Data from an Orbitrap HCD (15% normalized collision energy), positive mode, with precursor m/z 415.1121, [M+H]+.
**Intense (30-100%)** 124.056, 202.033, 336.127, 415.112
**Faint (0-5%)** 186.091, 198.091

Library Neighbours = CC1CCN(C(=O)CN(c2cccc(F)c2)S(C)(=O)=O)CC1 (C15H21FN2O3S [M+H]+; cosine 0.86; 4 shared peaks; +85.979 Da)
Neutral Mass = 414.1050
Formula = C21H19FN2O4S
Precursor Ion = C21H20FN2O4S+
Fragments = 336.127 C20H17FN2O2+; 202.033 C8H9FNO2S+; 198.091 C13H12NO+; 124.056 C7H7FN+
Smiles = CS(=O)(=O)N(CC(=O)Nc1ccc(Oc2ccccc2)cc1)c1ccccc1F
